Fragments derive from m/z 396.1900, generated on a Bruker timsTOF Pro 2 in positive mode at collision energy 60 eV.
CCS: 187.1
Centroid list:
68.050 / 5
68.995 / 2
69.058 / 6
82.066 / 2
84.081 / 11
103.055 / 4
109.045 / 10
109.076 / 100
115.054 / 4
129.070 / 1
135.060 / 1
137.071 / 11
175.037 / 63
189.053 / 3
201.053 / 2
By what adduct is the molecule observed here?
[M+H]+
Base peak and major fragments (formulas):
175.037 C8H6F3O+; 109.076 C6H9N2+; 84.081 C5H10N+
Mass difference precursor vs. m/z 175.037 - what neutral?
C12H19N3O
What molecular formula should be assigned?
C20H24F3N3O2
Structural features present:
amide; benzene ring; pyrrolidine; pyrazole; trifluoromethyl
Propose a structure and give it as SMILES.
n1[nH]c(C)c(CC(=O)N2CCCC2(C)Cc2ccc(OC(F)(F)F)cc2)c1C
Which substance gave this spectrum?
2-(3,5-dimethyl-1H-pyrazol-4-yl)-1-(2-methyl-2-{[4-(trifluoromethoxy)phenyl]methyl}pyrrolidin-1-yl)ethan-1-one
